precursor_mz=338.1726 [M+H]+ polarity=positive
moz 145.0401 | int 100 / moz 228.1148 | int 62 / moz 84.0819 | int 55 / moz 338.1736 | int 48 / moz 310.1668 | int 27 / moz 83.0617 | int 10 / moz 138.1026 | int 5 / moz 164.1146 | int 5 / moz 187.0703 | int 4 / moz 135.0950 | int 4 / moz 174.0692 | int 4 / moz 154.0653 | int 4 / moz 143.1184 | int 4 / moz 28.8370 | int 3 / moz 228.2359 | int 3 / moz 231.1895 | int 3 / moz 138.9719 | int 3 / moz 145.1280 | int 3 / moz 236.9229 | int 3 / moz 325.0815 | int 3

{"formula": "C17H19N7O", "precursor_ion": "C17H20N7O+", "fragments": "228.1148 C13H14N3O+, 154.0653 C11H8N+, 145.0401 C8H5N2O+, 138.1026 C7H12N3+, 84.0819 C5H10N+, 83.0617 C4H7N2+", "groups": "amide; benzene ring; piperidine; imidazole", "smiles": "Cc1nccn1C1CCCN(C(=O)c2ccccc2-n2cnnn2)C1", "instrument": "Bruker timsTOF Pro 2", "collision_energy": "20 eV", "ccs": "272.8"}
